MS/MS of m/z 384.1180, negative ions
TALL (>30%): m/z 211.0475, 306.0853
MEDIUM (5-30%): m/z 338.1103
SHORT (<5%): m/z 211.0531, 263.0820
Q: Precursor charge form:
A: [M+HCOO]-
Q: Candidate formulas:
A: C16H16F3N3O2 (+1.0 ppm), C18H20ClF2NO (-1.0 ppm), C19H15F2N3O (+4.4 ppm), C15H18FN3O5 (-9.6 ppm); 65 CHNOPSFCl formulas within 10 ppm
Q: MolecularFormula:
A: C16H16F3N3O2
Q: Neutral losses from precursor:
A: CH2O2 (formic acid from the adduct) to 338.1103
Q: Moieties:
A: amide, methoxy, benzene ring, pyridine, pyrrolidine, trifluoromethyl
Q: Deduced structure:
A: COC1CC(C(N)=O)N(c2ccnc3cc(C(F)(F)F)ccc23)C1
Q: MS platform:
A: Bruker timsTOF Pro 2
Q: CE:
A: 20/40/60 eV combined
Q: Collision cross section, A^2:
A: 185.1
